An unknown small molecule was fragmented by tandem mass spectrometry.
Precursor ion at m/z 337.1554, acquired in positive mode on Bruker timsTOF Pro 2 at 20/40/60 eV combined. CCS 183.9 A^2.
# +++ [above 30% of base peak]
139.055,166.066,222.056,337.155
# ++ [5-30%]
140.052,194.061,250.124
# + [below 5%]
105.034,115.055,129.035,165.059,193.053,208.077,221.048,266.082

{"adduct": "[M+H]+", "neutral_mass": "336.1474", "precursor_ion": "C20H21N2O3+", "fragments": "222.056 C14H8NO2+; 221.048 C14H7NO2+; 194.061 C13H8NO+; 166.066 C12H8N+", "diagnostic_ions": "105.034 = benzoyl", "formula": "C20H20N2O3", "rdbe": "12", "groups": "amide, benzene ring, morpholine", "smiles": "CC1(C)CN(C(=O)c2ccc3noc(-c4ccccc4)c3c2)CCO1"}
